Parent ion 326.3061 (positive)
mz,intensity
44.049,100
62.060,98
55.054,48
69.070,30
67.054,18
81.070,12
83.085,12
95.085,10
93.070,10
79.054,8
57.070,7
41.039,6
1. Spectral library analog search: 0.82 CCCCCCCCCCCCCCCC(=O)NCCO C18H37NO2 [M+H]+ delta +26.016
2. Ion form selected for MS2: [M+H]+
3. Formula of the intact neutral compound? C20H39NO2
4. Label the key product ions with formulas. 62.060 C2H8NO+; 55.054 C4H7+; 44.049 C2H6N+
5. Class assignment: Organonitrogen compounds / Amines
6. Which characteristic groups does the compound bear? amide; alcohol; long alkyl chain
7. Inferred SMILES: CCCCCCCCC=CCCCCCCCC(=O)NCCO
8. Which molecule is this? n-oleoylethanolamine
9. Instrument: Orbitrap ID-X
10. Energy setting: 60% (normalized)
